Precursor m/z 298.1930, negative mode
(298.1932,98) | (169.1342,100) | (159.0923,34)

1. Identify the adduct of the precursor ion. [M-H]-
2. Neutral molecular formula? C18H25N3O
3. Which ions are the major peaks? 169.1342 C9H17N2O-; 159.0923 C10H11N2-
4. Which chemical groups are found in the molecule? amide; tertiary amine; benzene ring; indole; piperidine
5. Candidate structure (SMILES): C(=O)(C1CCN(C)C(C)C1)N(C)Cc1cc2ccccc2[nH]1
6. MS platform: Bruker timsTOF Pro 2
7. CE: 20 eV
8. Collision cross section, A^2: 175.6
